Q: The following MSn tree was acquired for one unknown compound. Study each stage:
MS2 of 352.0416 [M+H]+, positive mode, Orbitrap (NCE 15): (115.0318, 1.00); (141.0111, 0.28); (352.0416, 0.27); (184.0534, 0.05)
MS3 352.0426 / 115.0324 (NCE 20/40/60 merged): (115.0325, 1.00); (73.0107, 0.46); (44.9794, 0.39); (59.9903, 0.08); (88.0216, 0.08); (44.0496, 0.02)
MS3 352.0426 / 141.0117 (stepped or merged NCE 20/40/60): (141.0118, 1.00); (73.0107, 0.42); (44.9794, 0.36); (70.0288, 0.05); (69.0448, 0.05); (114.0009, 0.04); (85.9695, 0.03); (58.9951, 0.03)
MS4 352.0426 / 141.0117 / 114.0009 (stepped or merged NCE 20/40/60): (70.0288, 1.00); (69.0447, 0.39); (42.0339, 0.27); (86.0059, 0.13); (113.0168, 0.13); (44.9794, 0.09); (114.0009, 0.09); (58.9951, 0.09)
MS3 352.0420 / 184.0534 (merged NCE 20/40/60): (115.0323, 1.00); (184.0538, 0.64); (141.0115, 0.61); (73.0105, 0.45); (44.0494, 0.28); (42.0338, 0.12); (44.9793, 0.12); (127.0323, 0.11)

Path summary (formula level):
C14H14N3O4S2+, minus C10H7NO4S gives C4H7N2S+
C14H14N3O4S2+, minus C9H9NO3S gives C5H5N2OS+, minus CHN gives C4H4NOS+
C14H14N3O4S2+, minus C7H4O3S gives C7H10N3OS+
{"formula": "C14H13N3O4S2", "class": "Organoheterocyclic compounds > Benzothiazines", "smiles": "N(C(=O)C1=C(O)c2ccccc2S(=O)(=O)N1C)c1ncc(C)s1", "name": "meloxicam"}
